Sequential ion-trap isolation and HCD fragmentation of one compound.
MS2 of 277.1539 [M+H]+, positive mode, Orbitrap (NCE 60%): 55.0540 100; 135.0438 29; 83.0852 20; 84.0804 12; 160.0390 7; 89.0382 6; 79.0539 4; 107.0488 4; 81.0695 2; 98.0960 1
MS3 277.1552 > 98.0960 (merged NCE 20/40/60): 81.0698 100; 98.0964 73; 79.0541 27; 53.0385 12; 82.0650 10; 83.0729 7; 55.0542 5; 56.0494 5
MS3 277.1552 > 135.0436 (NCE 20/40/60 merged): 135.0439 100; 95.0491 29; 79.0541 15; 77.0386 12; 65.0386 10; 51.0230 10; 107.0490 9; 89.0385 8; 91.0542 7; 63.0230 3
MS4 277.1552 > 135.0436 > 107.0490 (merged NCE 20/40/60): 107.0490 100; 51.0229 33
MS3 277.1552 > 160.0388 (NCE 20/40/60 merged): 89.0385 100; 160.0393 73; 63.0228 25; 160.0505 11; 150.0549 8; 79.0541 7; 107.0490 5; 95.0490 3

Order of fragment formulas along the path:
C15H21N2O3+ -(C9H9NO3)-> C6H12N+
C15H21N2O3+ -(C7H14N2O)-> C8H7O2+ -(CO)-> C7H7O+
C15H21N2O3+ -(C6H15NO)-> C9H6NO2+
Question: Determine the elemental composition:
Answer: C15H20N2O3
Question: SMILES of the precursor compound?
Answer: C1CN(C(=O)NCc2cccc(C(=O)O)c2)C(C)(C)C1
